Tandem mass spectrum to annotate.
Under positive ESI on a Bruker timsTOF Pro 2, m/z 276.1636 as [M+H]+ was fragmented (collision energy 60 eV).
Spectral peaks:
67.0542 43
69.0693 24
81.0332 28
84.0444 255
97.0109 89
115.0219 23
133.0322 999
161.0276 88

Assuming [M+H]+, subtracting the adduct gives 276.1636 - 1.0073 = 275.1563 Da for the neutral.
My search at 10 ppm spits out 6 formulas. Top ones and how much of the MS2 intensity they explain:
C11H19F2N5O +2.0 ppm, 94%
C13H25NO3S +2.9 ppm, 100%
C11H22FN5S -6.1 ppm, 34%
C14H18FN5 +6.2 ppm, 93%
m/z 97.0109 fits C13H25NO3S (as C5H5S+) and rules out C11H19F2N5O.
Selected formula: C13H25NO3S (error +2.9 ppm, RDBE 2).
Fragment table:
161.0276 C6H9O3S+, loss of C7H17N
133.0322 C5H9O2S+, loss of C8H17NO
97.0109 C5H5S+, loss of C8H21NO3
84.0444 C4H6NO+, loss of C9H20O2S
67.0542 C5H7+, loss of C8H19NO3S
Annotated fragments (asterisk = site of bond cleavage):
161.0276 *C(=O)CC1CCS(=O)(=O)C1
133.0322 *CC1CCS(=O)(=O)C1
The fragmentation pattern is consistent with CCC(CC)(CC)NC(=O)CC1CCS(=O)(=O)C1, formula C13H25NO3S.
